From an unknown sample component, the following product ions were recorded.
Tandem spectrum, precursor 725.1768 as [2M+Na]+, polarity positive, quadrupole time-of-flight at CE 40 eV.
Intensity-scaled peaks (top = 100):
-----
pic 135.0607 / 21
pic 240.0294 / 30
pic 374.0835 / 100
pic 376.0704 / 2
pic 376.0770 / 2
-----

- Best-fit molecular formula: C17H18FNO4S
- Tentative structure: COc1cc(OC)cc(S(=O)(=O)NC2CCc3cc(F)ccc32)c1
